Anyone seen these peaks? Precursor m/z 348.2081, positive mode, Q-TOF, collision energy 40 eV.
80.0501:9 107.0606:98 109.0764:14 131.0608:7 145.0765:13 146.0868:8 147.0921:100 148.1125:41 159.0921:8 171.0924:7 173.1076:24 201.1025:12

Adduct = [M+H]+
Formula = C22H25N3O
Fragments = 201.1025 C12H13N2O+; 173.1076 C11H13N2+; 148.1125 C10H14N+; 147.0921 C9H11N2+; 145.0765 C9H9N2+; 109.0764 C6H9N2+; 107.0606 C6H7N2+; 80.0501 C5H6N+
Smiles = C#CCCCC(=O)Nc1ncccc1CN1CCc2ccccc2CC1
